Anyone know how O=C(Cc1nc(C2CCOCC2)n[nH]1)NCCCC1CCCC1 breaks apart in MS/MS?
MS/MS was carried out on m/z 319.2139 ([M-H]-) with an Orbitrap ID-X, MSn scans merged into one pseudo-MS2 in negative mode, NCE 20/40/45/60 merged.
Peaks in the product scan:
[40.0065 3];[66.0097 9] C2N3-;[92.0506 3] C6H6N-;[106.0412 11] C5H4N3-;[120.0568 6] C6H6N3-;[121.0646 53] C6H7N3-;[134.0725 6] C7H8N3-;[136.0879 100] C7H10N3-;[146.0724 4] C8H8N3-;[148.0880 50] C8H10N3-;[166.0985 41] C8H12N3O-;[319.2141 12] C17H27N4O2-
